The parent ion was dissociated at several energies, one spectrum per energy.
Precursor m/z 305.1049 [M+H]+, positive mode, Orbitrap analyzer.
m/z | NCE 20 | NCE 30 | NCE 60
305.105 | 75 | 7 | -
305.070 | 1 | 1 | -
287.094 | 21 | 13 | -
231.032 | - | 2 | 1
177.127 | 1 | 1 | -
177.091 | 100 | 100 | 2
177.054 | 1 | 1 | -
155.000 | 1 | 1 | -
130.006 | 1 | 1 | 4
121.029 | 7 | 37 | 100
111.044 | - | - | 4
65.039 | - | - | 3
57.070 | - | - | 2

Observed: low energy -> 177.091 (C11H13O2+) base peak; high energy -> 121.029 (C7H5O2+) base peak.
{"formula": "C16H17ClN2O2", "smiles": "C(CCC)Oc1ccc(C(=O)Nc2ccc(Cl)cn2)cc1", "name": "4-butoxy-N-(5-chloropyridin-2-yl)benzamide"}
